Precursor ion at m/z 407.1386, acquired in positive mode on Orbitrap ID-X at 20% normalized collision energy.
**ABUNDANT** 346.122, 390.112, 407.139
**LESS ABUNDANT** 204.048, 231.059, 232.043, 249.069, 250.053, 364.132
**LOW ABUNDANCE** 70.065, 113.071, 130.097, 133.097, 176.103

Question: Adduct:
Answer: [M+H]+
Question: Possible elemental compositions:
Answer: C18H22N4O5S (+0.6 ppm), C18H20ClFN6O2 (-1.7 ppm), C15H29ClFO7P (-2.5 ppm), C19H15FN8O2 (+2.8 ppm), C15H28F2O6S2 (+4.4 ppm); 88 CHNOPSFCl formulas within 5 ppm
Question: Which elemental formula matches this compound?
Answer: C18H22N4O5S
Question: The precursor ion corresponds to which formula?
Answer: C18H23N4O5S+
Question: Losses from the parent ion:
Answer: H3N (ammonia) to 390.112, CHNO (isocyanic acid) to 364.132
Question: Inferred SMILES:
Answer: COc1ccccc1-c1nc(CC(=O)NC(CCCNC(N)=O)C(=O)O)cs1
